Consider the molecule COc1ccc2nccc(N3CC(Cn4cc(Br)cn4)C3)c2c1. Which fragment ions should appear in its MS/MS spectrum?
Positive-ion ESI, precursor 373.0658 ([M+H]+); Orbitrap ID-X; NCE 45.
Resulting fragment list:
119.0602 6 C7H7N2+
156.0679 7 C10H8N2+
158.9551 25 C4H4BrN2+
175.0865 25 C10H11N2O+
187.0864 100 C11H11N2O+
196.0994 6 C13H12N2+
198.9864 74 C7H8BrN2+
210.0914 6 C14H12NO+
212.0944 17 C13H12N2O+
215.1180 6 C13H15N2O+
227.1178 46 C14H15N2O+
373.0653 15 C17H18BrN4O+
